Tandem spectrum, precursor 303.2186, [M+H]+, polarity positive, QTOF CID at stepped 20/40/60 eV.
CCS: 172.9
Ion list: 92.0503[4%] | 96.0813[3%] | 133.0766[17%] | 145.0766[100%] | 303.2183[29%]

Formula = C17H26N4O
Smiles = Cc1cccn2c(CNC3(CCO)CCN(C)CC3)cnc12
